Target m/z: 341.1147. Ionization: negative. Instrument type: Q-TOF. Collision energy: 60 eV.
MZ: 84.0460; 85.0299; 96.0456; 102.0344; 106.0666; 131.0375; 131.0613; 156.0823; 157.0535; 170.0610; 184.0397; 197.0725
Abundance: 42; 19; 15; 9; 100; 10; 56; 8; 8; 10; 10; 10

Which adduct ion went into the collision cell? [M-H]-
Determine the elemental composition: C18H18N2O5
Best-matching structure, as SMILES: CN(C(=O)C1CC1)c1ccccc1C(=O)NCc1ccc(C(=O)O)o1
